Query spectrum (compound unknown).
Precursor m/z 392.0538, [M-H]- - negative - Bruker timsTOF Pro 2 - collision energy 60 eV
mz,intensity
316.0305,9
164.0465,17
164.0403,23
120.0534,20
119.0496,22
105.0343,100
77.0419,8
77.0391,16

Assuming [M-H]-, what neutral mass results? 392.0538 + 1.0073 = 393.0611 Da.
Of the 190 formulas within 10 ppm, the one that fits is C14H14F3N3O5S (+1.1 ppm, RDBE 8).
Assigned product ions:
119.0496 C8H7O-, loss of C6H6F3N3O4S
105.0343 C7H5O-, loss of C7H8F3N3O4S
77.0391 C6H5-, loss of C8H8F3N3O5S
Cleaved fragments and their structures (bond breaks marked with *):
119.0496 *Cc1ccc(OC)c(*)c1
105.0343 *c1ccc(OC)c(*)c1
The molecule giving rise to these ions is O(C)c1ccc(CC(=O)O)cc1S(=O)(=O)Nc1cn(C)nc1C(F)(F)F (C14H14F3N3O5S).
